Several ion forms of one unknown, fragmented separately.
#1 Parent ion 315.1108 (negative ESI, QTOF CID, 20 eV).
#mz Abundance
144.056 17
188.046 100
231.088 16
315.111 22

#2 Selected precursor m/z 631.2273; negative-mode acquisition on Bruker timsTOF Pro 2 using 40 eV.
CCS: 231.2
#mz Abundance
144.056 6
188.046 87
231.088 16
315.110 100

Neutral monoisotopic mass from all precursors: 316.1181 from 315.1108 as [M-H]-, 316.1173 from 631.2273 as [2M-H]-.
{"formula": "C15H16N4O4", "fragments": "from the [2M-H]- precursor, 315.110 C15H15N4O4-, 231.088 C11H11N4O2-, 144.056 C8H6N3-", "smiles": "O=C(O)CC1CN(C(=O)c2ccc(-n3cncn3)cc2)CCO1", "name": "2-{4-[4-(1H-1,2,4-triazol-1-yl)benzoyl]morpholin-2-yl}acetic acid"}
